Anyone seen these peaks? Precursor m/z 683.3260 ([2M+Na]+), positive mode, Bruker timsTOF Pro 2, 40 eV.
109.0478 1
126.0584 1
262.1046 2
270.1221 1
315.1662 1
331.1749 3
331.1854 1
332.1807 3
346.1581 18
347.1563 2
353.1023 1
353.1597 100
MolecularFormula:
C17H22N4O3
Candidate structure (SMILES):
C1(CNC(=O)c2ccn(C)c2)CC(c2nc(C3CC3)no2)CC1O
